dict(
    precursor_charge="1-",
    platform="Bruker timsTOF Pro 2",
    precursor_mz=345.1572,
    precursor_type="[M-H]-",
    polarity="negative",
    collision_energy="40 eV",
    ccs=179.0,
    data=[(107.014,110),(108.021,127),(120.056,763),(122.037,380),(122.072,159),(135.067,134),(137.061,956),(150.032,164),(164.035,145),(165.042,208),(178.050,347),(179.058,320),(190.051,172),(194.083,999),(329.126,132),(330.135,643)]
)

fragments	330.135 C16H18N4O4-, 194.083 C10H12NO3-, 190.051 C10H8NO3-, 179.058 C7H7N4O2-, 178.050 C9H8NO3-, 137.061 C8H9O2-, 122.037 C5H4N3O-, 120.056 C6H6N3-
neutral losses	CH3 (a methyl radical) to 330.135
formula	C17H22N4O4
rdbe	9
smiles	COc1ccc(C(=O)N(C)CC2OCCC2c2ncn[nH]2)cc1OC
